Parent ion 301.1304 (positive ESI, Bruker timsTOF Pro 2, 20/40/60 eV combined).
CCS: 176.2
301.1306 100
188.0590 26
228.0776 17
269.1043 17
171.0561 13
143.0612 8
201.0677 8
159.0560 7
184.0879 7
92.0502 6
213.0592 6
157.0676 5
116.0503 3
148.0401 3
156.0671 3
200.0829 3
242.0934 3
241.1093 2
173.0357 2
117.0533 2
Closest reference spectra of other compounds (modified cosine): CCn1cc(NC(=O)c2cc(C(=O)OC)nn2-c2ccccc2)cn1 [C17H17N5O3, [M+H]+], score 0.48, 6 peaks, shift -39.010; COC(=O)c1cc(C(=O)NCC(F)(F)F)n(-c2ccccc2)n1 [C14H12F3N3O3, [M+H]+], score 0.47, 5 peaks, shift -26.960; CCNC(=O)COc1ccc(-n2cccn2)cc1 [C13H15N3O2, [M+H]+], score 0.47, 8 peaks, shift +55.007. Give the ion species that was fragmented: [M+H]+. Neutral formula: C15H16N4O3. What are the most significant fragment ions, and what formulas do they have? 269.1043 C14H13N4O2+; 148.0401 C8H6NO2+; 92.0502 C6H6N+. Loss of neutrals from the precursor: CH4O (methanol) to 269.1043. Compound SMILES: COCc1nc(C)cc(Nc2ccc3c(c2)oc(=O)n3C)n1.
